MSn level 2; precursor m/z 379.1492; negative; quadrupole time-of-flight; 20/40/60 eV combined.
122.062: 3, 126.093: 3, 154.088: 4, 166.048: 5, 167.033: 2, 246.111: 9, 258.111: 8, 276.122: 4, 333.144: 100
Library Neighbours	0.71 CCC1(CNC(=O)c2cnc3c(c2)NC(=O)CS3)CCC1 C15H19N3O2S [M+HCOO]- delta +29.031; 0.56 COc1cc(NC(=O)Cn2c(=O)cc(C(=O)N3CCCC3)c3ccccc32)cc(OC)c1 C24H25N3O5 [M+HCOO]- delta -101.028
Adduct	[M+HCOO]-
Neutral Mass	334.1504
Formula	C15H21F3N2O3
Fragments	333.144 C15H20F3N2O3-; 276.122 C13H17F3NO2-; 258.111 C13H15F3NO-; 246.111 C12H15F3NO-; 154.088 C8H12NO2-
Groups	amide; pyrrolidine; trifluoromethyl
Smiles	CNC(=O)C12CCOCC1CN(C(=O)C1(C(F)(F)F)CCC1)C2
